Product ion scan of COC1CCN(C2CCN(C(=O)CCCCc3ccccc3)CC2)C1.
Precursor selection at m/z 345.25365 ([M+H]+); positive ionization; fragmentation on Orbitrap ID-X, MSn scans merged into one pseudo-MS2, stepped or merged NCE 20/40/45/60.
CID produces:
mass=345.25317;height=100 [C21H33N2O2+]
mass=117.06969;height=16 [C9H9+]
mass=115.05414;height=13
mass=110.09626;height=11 [C7H12N+]
mass=91.05407;height=13 [C7H7+]
mass=84.08052;height=62 [C5H10N+]
mass=56.04926;height=12 [C3H6N+]
mass=55.05403;height=8 [C4H7+]
